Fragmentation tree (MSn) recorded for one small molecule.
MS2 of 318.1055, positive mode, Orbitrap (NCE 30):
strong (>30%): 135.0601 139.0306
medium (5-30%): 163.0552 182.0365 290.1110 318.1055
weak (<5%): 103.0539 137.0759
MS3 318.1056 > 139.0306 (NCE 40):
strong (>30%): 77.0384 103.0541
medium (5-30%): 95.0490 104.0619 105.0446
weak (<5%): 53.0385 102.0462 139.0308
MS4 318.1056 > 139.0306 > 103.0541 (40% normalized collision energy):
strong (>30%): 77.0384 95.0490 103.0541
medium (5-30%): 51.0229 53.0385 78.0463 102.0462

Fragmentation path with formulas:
C18H18ClFNO+ -(C10H10FNO)-> C8H8Cl+ -(ClH)-> C8H7+
Which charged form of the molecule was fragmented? [M+H]+. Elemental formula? C18H17ClFNO. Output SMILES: O=C(NCCc1ccc(Cl)cc1)C1(c2ccc(F)cc2)CC1.
